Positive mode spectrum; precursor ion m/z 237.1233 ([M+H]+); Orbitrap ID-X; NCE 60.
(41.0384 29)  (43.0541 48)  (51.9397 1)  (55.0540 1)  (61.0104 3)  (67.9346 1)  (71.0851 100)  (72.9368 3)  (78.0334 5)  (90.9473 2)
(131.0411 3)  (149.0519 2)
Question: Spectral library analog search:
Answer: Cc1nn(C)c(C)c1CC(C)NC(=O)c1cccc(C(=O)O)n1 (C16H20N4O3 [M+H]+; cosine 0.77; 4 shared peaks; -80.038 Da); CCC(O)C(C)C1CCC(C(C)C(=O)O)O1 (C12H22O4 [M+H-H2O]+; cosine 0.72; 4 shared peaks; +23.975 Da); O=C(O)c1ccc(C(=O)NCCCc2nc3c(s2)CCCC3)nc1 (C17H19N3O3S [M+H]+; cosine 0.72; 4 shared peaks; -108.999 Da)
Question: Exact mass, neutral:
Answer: 236.1161
Question: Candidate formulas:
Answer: C12H16N2O3 (-0.3 ppm), C10H18F2N2S (+0.6 ppm), C7H17ClN6O (+3.3 ppm); 4 CHNOPSFCl formulas within 5 ppm
Question: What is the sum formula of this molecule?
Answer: C12H16N2O3
Question: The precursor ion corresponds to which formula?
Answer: C12H17N2O3+
Question: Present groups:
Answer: carboxylic acid, amide, pyridine
Question: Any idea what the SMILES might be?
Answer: CC(C)(C)CNC(=O)c1ccc(C(=O)O)nc1
